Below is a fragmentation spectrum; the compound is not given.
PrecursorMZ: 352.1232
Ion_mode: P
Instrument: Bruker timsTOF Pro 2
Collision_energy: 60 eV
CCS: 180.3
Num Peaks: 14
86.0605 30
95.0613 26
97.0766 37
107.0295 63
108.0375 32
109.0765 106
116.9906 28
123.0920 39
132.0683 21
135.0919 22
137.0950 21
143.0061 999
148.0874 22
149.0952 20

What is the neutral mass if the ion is [M+H]+? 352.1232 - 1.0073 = 351.1159 Da.
Mass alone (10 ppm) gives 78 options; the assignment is C17H19ClFN3O2, error +2.7 ppm, RDBE 9.
Fragment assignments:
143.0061 C7H5ClF+, loss of C10H15N3O2
123.0920 C7H11N2+, loss of C10H9ClFNO2
109.0765 C6H9N2+, loss of C11H11ClFNO2
108.0375 C7H5F+, loss of C10H15ClN3O2
107.0295 C7H4F+, loss of C10H16ClN3O2
97.0766 C5H9N2+, loss of C12H11ClFNO2
Parts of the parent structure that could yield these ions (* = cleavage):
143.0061 *Cc1ccc(F)cc1Cl
109.0765 *C(*)c1cn(C)nc1C
108.0375 *Cc1ccc(F)cc1*
107.0295 *Cc1ccc(F)cc1*
Taken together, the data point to Cc1nn(C)cc1C1OCCC1NC(=O)Cc1ccc(F)cc1Cl (C17H19ClFN3O2).
